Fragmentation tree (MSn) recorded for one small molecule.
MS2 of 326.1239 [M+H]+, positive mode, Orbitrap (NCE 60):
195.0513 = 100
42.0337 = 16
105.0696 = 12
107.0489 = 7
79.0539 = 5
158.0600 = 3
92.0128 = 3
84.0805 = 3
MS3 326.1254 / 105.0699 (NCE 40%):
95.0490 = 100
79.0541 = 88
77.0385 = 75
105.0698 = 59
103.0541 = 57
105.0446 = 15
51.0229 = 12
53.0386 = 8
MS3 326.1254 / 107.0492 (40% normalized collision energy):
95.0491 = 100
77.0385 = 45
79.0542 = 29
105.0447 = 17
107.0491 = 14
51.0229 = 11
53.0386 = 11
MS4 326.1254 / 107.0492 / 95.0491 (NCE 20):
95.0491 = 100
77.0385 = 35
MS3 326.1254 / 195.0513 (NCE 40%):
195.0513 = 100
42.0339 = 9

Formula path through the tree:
C16H16N5O3+, minus C8H7N5O3 gives C8H9+
C16H16N5O3+, minus C9H9N5O2 gives C7H7O+, minus C gives C6H7O+
1. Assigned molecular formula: C16H15N5O3
2. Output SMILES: n1[nH]c(C(=O)N2CC(Oc3ccccc3)C2)c2ncn(C)c(=O)c12
